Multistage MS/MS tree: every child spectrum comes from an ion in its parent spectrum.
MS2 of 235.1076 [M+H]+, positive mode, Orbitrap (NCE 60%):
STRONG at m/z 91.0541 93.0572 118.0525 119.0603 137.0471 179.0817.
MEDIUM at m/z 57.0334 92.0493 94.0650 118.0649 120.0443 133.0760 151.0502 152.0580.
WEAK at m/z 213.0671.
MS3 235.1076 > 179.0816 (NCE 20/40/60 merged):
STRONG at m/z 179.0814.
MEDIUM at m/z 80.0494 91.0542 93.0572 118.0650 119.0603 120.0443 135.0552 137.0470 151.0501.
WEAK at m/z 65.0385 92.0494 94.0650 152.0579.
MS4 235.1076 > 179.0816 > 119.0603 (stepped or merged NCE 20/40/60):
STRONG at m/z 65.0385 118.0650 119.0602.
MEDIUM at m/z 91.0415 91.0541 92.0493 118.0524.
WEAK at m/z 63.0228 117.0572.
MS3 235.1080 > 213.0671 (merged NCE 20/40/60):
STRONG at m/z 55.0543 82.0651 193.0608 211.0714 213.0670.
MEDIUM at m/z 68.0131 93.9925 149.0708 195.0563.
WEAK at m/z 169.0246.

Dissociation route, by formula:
C12H15N2O3+ -(C3H4O)-> C9H11N2O2+ -(C2H4O2)-> C7H7N2+
C12H15N2O3+ -(H6O)-> C12H9N2O2+
Which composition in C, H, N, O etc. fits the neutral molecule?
C12H14N2O3
Structure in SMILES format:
CC1Nc2ccc(C(=O)O)cc2NC(=O)C1C
